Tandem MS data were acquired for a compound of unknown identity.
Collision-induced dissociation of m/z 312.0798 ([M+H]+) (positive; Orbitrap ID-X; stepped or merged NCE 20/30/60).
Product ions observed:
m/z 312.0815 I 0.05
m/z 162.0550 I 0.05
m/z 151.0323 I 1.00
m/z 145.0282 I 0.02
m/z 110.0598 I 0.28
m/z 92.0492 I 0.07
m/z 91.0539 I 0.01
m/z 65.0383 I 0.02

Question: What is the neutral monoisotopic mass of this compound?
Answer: 311.0728
Question: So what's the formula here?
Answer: C16H13N3O2S
Question: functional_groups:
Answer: amide; aniline nitrogen; benzene ring; pyridine; furan
Question: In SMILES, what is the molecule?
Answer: c12ccccc1oc(C(=O)NC(=S)Nc1cccc(C)n1)c2
